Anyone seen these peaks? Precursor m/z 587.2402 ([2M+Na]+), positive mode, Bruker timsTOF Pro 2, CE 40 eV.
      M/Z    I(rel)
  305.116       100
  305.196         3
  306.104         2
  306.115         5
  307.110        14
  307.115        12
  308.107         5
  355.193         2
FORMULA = C13H19ClN4O
PRECURSOR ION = C26H38Cl2N8NaO2+
